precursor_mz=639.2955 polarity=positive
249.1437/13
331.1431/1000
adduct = [2M+Na]+
formula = C16H21FN2O3
instrument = Bruker timsTOF Pro 2
collision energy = stepped 20/40/60 eV
ccs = 234.5
